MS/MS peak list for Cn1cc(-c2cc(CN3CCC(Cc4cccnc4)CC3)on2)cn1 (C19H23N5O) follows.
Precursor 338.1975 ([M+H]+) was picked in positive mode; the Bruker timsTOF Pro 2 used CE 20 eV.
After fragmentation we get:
338.1988 72
215.1187 6
189.1397 100
162.0672 9
